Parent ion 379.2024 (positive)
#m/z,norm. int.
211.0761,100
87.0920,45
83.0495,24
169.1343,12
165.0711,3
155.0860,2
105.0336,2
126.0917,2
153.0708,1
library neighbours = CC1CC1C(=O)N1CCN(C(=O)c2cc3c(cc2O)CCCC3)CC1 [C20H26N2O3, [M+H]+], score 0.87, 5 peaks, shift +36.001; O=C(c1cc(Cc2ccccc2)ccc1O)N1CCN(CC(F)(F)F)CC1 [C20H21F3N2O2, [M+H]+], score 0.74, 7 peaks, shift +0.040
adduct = [M+H]+
formula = C23H26N2O3
groups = amide, phenol, benzene ring, piperazine
smiles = C(=O)(c1cc(Cc2ccccc2)ccc1O)N1CCN(C(=O)C2CC2C)CC1
instrument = Bruker timsTOF Pro 2
collision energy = 40 eV
ccs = 195.7
